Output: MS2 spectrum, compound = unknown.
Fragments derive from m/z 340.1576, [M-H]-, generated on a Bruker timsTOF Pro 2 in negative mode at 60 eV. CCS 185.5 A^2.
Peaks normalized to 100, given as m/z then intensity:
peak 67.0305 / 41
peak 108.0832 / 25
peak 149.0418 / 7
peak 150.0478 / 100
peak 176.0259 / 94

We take [M-H]-, so the intact neutral weighs 340.1576 + 1.0073 = 341.1649 Da.
Mass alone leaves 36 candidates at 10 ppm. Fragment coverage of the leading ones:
C18H20FN5O -0.9 ppm, 100%
C21H19N5 +2.4 ppm, 97%
C10H27N7O2S2 -5.5 ppm, 97%
C18H23N5S -7.4 ppm, 100%
Tie-break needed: C18H20FN5O = C18H23N5S on fragment coverage. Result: C18H20FN5O (-0.9 ppm, RDBE 11).
Fragment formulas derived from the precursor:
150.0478 C7H5FN3-, loss of C11H14N2O
67.0305 C3H3N2-, loss of C15H16FN3O
Best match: CCn1c(NC(=O)c2ccnn2C2CCCC2)nc2ccc(F)cc21 [C18H20FN5O]
